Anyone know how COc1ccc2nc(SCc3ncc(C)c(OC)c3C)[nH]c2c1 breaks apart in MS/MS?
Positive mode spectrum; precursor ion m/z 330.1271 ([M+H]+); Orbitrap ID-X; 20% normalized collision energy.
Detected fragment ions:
149.071:21 150.091:8 151.099:5 168.102:9 182.064:53 297.148:13 330.127:100
